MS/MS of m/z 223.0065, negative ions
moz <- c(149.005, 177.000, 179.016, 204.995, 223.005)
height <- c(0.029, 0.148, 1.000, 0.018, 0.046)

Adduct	[M-H]-
Formula	C10H8O4S
Neutral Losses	CO2 (carbon dioxide) to 179.016; CH2O2 (formic acid (or H2O + CO)) to 177.000
Groups	carboxylic acid; phenol; alcohol; benzene ring; thiophene
Smiles	O=C(O)C(O)c1ccc(O)c2ccsc12
Instrument	Orbitrap ID-X
Collision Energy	NCE 20
